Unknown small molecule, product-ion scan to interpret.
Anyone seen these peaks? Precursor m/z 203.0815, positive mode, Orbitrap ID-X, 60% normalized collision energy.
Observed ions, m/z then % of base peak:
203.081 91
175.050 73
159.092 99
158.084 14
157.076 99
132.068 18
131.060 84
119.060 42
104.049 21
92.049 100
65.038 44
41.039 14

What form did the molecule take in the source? [M+H]+
Computed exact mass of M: 202.0742
Identify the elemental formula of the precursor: C11H11N2O2+
Peak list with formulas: 175.050 C9H7N2O2+; 159.092 C10H11N2+; 157.076 C10H9N2+; 131.060 C8H7N2+; 119.060 C7H7N2+
What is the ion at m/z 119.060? C7H7N2+
From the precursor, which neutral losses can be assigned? C2H4 (ethylene) to 175.050, CO2 (carbon dioxide) to 159.092, CH2O2 (formic acid (or H2O + CO)) to 157.076
Give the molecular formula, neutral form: C11H10N2O2
Proposed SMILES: O=C(O)c1ccc2nc3n(c2c1)CCC3
